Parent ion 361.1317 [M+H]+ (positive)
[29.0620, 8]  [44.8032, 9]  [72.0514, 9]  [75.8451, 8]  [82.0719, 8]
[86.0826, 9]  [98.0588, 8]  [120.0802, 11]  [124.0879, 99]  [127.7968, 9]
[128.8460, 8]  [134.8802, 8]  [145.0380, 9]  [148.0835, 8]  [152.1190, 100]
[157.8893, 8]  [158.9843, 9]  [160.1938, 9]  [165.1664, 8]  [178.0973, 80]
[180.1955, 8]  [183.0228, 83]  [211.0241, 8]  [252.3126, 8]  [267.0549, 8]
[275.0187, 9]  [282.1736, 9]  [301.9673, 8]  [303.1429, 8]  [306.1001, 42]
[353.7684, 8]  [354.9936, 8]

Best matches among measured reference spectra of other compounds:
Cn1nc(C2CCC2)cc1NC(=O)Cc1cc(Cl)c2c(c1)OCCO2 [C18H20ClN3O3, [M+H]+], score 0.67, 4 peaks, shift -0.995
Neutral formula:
C19H21ClN2O3
Resolved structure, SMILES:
CCOc1c(Cl)cccc1CC(=O)NC(C)(C(N)=O)c1ccccc1
MS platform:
Bruker timsTOF Pro 2
CE:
40 eV
CCS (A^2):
261.1
